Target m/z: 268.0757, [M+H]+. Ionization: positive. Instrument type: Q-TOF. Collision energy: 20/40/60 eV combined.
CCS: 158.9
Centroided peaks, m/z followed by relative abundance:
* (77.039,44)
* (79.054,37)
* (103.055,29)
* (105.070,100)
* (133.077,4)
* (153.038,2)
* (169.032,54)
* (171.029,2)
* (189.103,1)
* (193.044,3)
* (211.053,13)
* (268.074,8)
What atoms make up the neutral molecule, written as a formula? C11H13N3O3S. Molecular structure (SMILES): CCc1cccc(S(=O)(=O)Nc2nonc2C)c1.
